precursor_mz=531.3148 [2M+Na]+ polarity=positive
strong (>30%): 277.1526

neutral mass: 254.1630
formula: C13H22N2O3
fragments: 277.1526 C13H22N2NaO3+
instrument: Bruker timsTOF Pro 2
collision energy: 20 eV
ccs: 227.9
